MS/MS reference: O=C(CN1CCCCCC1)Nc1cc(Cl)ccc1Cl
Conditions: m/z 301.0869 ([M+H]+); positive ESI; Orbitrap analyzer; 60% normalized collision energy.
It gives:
<44.0493, 5> [C2H6N+]|<55.0540, 6> [C4H7+]|<58.0649, 54> [C3H8N+]|<112.1118, 100> [C7H14N+]|<125.0150, 7> [C7H6Cl+]
